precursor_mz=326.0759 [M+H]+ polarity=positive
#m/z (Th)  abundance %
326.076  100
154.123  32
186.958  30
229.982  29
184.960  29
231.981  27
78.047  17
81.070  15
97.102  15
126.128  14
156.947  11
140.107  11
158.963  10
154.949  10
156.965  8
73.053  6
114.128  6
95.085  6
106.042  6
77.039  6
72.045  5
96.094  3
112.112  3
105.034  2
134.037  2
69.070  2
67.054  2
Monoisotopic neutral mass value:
325.0677
Formula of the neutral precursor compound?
C15H20BrNO2
Resolved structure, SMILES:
O=C(COc1ccccc1Br)NCC1CCCCC1
Instrument:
Bruker timsTOF Pro 2
CE:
20/40/60 eV combined
CCS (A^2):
171.1
